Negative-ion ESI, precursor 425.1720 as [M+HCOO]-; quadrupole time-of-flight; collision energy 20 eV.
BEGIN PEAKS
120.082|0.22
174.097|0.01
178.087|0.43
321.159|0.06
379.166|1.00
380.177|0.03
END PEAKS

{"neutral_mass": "380.1736", "candidate_formulas": "C22H24N2O4 (+0.5 ppm), C9H27Cl2FN10O (+2.0 ppm), C17H25ClN6O2 (+2.7 ppm), C19H34ClFS2 (-9.6 ppm); 84 CHNOPSFCl formulas within 10 ppm", "formula": "C22H24N2O4", "precursor_ion": "C23H25N2O6-", "fragments": "379.166 C22H23N2O4-; 321.159 C20H21N2O2-; 178.087 C10H12NO2-; 120.082 C8H10N-", "neutral_losses": "CH2O2 (formic acid from the adduct) to 379.166", "groups": "amide, benzene ring, furan", "smiles": "CNC(=O)COc1cccc(CC(=O)NC(C)c2oc3ccccc3c2C)c1"}
